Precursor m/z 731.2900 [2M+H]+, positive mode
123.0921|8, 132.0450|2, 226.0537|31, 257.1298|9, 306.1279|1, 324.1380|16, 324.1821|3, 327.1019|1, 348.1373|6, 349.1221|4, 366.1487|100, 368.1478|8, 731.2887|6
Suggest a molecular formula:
C17H23N3O4S
Functional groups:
amide; lactam; sulfonamide; benzene ring; pyrrolidine
SMILES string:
CCS(=O)(=O)NCc1ccc(C(=O)N2C3CCC2CC(=O)NC3)cc1
MS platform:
Bruker timsTOF Pro 2
Collision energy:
stepped 20/40/60 eV
Collision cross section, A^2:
251.4
